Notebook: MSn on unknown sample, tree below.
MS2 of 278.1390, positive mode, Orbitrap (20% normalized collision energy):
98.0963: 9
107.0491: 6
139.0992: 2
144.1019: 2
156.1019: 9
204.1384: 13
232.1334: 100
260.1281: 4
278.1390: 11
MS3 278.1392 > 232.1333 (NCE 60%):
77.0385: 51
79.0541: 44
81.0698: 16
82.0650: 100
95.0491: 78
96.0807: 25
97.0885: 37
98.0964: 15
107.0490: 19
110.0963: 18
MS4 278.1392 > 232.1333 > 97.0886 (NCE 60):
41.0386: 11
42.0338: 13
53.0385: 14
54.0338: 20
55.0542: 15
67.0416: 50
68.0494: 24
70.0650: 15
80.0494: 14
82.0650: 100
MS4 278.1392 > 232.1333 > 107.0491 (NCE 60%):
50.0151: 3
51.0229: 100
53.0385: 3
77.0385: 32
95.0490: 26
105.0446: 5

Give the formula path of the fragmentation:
C15H20NO4+ -(CH2O2)-> C14H18NO2+ -(C8H7O2)-> C6H11N+
C15H20NO4+ -(CH2O2)-> C14H18NO2+ -(C7H11NO)-> C7H7O+
1. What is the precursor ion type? [M+H]+
2. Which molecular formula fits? C15H19NO4
3. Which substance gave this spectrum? 3-methyl-1-(2-phenoxyacetyl)piperidine-2-carboxylic acid
4. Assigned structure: CC1CCCN(C(=O)COc2ccccc2)C1C(=O)O
